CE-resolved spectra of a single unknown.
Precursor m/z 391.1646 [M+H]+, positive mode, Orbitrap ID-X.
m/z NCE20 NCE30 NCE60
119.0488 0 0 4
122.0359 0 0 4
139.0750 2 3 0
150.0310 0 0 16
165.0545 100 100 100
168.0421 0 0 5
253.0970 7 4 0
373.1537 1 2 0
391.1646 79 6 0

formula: C23H22N2O4
smiles: COc1cccc(OC)c1C(=O)Nc1cccc(NC(=O)c2ccccc2C)c1
